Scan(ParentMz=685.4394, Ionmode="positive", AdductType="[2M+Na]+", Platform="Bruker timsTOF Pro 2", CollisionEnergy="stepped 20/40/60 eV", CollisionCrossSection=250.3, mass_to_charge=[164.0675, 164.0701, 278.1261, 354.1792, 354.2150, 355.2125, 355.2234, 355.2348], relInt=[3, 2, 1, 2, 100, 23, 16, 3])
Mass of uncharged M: 331.2260. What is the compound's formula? C19H29N3O2. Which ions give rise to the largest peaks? 354.2150 C19H29N3NaO2+. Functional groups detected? lactam; alcohol; tertiary amine; aniline nitrogen; benzene ring; piperidine. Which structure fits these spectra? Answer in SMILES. CN(CC(O)CN1CCCC1=O)C1CCCN(c2ccccc2)C1.
